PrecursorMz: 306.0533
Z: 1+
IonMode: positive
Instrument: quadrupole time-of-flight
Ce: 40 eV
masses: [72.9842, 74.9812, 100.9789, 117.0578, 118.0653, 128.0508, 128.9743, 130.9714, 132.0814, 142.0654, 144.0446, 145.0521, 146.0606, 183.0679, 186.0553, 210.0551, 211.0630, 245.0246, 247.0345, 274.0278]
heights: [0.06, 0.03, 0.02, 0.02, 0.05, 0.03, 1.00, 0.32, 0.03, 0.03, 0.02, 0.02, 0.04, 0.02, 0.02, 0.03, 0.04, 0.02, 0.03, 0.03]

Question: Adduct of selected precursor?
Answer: [M+H]+
Question: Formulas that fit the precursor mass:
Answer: C9H15F3NO3PS (-0.7 ppm), C8H18Cl2N3O3P (-0.9 ppm), C15H12ClNO4 (+1.8 ppm); 65 CHNOPSFCl formulas within 10 ppm
Question: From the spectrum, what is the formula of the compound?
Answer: C15H12ClNO4
Question: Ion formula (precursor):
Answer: C15H13ClNO4+
Question: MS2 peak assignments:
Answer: 211.0630 C13H9NO2+; 146.0606 C9H8NO+; 128.9743 C5H2ClO2+; 128.0508 C9H6N+; 118.0653 C8H8N+; 72.9842 C3H2Cl+
Question: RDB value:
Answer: 10
Question: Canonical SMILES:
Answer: COC(=O)c1ccc2c(c1)CCN2C(=O)c1ccc(Cl)o1
